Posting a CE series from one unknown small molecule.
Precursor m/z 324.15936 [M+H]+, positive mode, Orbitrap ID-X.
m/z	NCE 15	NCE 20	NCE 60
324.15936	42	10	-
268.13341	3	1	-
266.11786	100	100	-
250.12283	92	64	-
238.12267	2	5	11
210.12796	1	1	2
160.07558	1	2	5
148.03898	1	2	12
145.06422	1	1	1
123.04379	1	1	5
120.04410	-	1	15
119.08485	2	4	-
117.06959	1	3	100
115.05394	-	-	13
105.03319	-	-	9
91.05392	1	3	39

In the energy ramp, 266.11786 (C17H16NO2+) starts as the base peak and 117.06959 (C9H9+) ends as it.
1. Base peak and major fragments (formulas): 266.11786 C17H16NO2+; 250.12283 C17H16NO+; 238.12267 C16H16NO+; 148.03898 C8H6NO2+; 120.04410 C7H6NO+; 117.06959 C9H9+; 115.05394 C9H7+; 91.05392 C7H7+
2. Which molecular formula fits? C20H21NO3
3. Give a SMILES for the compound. O=C(Nc1cccc(C2OCCCO2)c1)C1(c2ccccc2)CC1
